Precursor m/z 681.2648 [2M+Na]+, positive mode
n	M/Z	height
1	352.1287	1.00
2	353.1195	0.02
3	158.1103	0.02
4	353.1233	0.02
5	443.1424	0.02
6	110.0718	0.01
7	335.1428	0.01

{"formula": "C17H19N3O4", "name": "4-[3-(3-cyclopentyl-1,2,4-oxadiazol-5-yl)propanamido]benzoic acid", "smiles": "O=C(CCc1nc(C2CCCC2)no1)Nc1ccc(C(=O)O)cc1", "instrument": "Bruker timsTOF Pro 2", "collision_energy": "stepped 20/40/60 eV", "ccs": "250.9"}
